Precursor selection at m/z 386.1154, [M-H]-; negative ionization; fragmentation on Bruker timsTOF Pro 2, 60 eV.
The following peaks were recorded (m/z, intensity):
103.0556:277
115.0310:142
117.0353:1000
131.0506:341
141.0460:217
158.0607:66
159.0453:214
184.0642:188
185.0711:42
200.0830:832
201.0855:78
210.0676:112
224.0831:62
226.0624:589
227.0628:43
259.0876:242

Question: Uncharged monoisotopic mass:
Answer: 387.1219
Question: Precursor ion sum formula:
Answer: C22H16N3O4-
Question: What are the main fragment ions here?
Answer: 226.0624 C12H8N3O2-; 200.0830 C11H10N3O-; 117.0353 C8H5O-
Question: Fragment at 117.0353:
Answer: C8H5O-
Question: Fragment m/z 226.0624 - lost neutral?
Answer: C10H8O2
Question: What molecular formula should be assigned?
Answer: C22H17N3O4
Question: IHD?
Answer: 16
Question: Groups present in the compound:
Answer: amide; benzene ring; pyrimidine
Question: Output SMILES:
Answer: Cc1cc(=O)[nH]c(-c2cccc(NC(=O)c3c(C)c4ccccc4oc3=O)c2)n1
Question: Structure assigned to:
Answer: 4-methyl-N-[3-(4-methyl-6-oxo-1,6-dihydropyrimidin-2-yl)phenyl]-2-oxo-2H-chromene-3-carboxamide
